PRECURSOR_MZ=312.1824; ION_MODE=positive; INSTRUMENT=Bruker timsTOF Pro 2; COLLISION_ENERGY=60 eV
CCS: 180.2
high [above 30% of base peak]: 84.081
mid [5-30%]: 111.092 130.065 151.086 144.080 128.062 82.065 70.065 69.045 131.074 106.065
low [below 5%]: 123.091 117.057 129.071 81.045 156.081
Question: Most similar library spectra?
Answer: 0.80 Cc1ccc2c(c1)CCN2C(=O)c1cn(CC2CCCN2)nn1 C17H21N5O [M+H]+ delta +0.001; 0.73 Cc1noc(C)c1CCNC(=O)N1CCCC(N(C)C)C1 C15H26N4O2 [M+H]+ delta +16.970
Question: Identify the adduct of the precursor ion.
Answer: [M+H]+
Question: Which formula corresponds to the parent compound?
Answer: C17H21N5O
Question: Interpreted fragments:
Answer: 144.080 C10H10N+, 130.065 C9H8N+, 84.081 C5H10N+, 82.065 C5H8N+, 70.065 C4H8N+
Question: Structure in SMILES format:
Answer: CC1Cc2ccccc2N1C(=O)c1cn(CC2CCCN2)nn1
